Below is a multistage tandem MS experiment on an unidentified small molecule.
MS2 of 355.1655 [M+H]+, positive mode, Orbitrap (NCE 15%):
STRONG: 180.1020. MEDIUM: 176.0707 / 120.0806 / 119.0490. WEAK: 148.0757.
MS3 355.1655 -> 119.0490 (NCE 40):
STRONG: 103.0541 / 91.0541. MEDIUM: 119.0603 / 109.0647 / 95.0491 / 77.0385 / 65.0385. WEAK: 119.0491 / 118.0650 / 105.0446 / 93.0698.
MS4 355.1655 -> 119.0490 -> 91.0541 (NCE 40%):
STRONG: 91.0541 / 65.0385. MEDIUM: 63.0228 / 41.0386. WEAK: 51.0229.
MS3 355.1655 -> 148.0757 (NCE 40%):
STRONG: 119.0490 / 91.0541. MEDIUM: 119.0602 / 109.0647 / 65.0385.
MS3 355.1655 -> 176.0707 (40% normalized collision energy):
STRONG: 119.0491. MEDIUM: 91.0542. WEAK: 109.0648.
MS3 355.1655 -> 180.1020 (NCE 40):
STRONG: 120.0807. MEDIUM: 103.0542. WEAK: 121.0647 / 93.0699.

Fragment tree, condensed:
C20H23N2O4+ -(C12H16N2O3)-> C8H7O+ -(CO)-> C7H7+
C20H23N2O4+ -(C11H13NO3)-> C9H10NO+
C20H23N2O4+ -(C10H13NO2)-> C10H10NO2+
C20H23N2O4+ -(C10H9NO2)-> C10H14NO2+
1. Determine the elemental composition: C20H22N2O4
2. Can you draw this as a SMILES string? COC(=O)C(Cc1ccccc1)NC(=O)CNC(=O)c1ccc(C)cc1
